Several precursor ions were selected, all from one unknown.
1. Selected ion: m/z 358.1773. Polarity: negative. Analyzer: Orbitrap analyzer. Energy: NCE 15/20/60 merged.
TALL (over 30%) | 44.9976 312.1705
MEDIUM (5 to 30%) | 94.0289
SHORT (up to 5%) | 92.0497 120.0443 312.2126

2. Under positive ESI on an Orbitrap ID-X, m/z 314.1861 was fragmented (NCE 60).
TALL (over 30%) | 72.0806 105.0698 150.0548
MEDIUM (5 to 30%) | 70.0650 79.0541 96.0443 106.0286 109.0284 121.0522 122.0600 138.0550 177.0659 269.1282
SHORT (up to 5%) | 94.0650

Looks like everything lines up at 313.1791 from 358.1773 as [M+HCOO]-, 313.1788 from 314.1861 as [M+H]+ neutral.
FORMULA	C18H23N3O2
FRAGMENTS	from the [M+HCOO]- precursor, 312.1705 C18H22N3O2-
SMILES	Cc1cccc(CNC(=O)c2ccc(=O)n(CCN(C)C)c2)c1
NAME	1-[2-(DIMETHYLAMINO)ETHYL]-N-[(3-METHYLPHENYL)METHYL]-6-OXO-1,6-DIHYDROPYRIDINE-3-CARBOXAMIDE
